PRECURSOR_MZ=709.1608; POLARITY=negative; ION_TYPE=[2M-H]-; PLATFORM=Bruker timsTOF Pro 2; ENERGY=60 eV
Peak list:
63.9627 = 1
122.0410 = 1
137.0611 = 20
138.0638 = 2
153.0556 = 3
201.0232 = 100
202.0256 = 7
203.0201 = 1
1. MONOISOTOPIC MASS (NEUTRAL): 355.0838
2. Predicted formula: C14H17N3O6S
3. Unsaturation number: 8
4. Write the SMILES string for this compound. COc1cc(OC)cc(S(=O)(=O)NC(C(=O)O)c2ccnn2C)c1
